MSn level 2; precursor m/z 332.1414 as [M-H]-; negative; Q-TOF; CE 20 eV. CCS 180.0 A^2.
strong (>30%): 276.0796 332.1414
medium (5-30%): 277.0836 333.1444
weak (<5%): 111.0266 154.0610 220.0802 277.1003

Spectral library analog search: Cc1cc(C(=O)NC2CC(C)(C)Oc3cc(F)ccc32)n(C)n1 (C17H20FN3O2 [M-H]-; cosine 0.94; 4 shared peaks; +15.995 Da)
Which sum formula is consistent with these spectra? C17H20FN3O3
Compound: N-(6-fluoro-2,2-dimethyl-3,4-dihydro-2H-1-benzopyran-4-yl)-1-(methoxymethyl)-1H-pyrazole-3-carboxamide
Structure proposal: COCn1ccc(C(=O)NC2CC(C)(C)Oc3ccc(F)cc32)n1
